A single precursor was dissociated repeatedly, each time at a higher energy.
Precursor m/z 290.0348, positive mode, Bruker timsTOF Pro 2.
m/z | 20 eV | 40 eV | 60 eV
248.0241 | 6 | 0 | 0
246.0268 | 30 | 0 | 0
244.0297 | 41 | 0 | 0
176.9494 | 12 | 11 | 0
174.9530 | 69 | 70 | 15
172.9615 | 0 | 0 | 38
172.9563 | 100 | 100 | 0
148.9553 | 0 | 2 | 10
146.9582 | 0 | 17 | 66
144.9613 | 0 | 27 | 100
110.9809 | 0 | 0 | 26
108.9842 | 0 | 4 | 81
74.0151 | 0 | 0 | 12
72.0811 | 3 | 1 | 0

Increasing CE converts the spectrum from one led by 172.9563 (C7H3Cl2O+) to one led by 144.9613 (C6H3Cl2+).
What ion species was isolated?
[M+H]+
Propose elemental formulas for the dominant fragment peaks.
244.0297 C11H12Cl2NO+; 172.9563 C7H3Cl2O+; 144.9613 C6H3Cl2+; 108.9842 C6H2Cl+; 74.0151 C6H2+
What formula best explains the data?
C12H13Cl2NO3
Resolved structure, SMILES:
CC(C)C(NC(=O)c1ccc(Cl)cc1Cl)C(=O)O
